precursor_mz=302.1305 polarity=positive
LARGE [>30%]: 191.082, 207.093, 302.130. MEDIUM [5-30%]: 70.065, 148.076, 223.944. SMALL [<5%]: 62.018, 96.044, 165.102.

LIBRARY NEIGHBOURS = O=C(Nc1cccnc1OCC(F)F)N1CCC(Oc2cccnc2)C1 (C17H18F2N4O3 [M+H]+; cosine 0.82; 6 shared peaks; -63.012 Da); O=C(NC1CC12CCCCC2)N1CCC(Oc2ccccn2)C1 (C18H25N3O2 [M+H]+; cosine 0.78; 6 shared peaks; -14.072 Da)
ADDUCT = [M+H]+
CANDIDATE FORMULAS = C18H20ClNO (-0.4 ppm), C16H16FN3O2 (+1.9 ppm), C9H24N3O4PS (+2.4 ppm), C8H23N5O3S2 (-3.3 ppm), C15H21ClFNO2 (-4.2 ppm); 17 CHNOPSFCl formulas within 5 ppm
FORMULA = C16H16FN3O2
SMILES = O=C(Nc1ccc(F)cc1)N1CCC(Oc2ccccn2)C1
NAME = N-(4-fluorophenyl)-3-(pyridin-2-yloxy)pyrrolidine-1-carboxamide
INSTRUMENT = Orbitrap ID-X
COLLISION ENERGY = NCE 15%
